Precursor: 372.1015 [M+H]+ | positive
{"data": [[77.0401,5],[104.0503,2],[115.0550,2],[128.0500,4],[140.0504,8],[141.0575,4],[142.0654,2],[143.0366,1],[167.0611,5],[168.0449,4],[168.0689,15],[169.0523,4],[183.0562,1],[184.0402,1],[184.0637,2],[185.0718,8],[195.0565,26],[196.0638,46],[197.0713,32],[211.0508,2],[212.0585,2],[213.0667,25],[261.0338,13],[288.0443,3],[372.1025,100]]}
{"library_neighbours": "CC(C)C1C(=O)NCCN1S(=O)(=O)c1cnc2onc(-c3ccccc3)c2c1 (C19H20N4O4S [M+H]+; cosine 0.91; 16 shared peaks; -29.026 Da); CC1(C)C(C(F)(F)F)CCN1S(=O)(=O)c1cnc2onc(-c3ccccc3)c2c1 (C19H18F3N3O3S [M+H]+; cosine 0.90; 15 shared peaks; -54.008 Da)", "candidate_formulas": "C18H17N3O4S (+0.7 ppm), C13H15ClF5N5 (+1.6 ppm), C10H21F4N3O3S2 (-4.9 ppm), C10H15F6N3O5 (+7.1 ppm); 122 CHNOPSFCl formulas within 10 ppm", "formula": "C18H17N3O4S", "fragments": "261.0338 C12H9N2O3S+; 197.0713 C12H9N2O+; 195.0565 C12H7N2O+; 167.0611 C11H7N2+; 77.0401 C6H5+", "smiles": "S(=O)(=O)(c1cnc2onc(-c3ccccc3)c2c1)N1CC2(CCOC2)C1", "name": "2-({3-phenyl-[1,2]oxazolo[5,4-b]pyridin-5-yl}sulfonyl)-6-oxa-2-azaspiro[3.4]octane", "instrument": "Bruker timsTOF Pro 2", "collision_energy": "stepped 20/40/60 eV", "ccs": "192.3"}
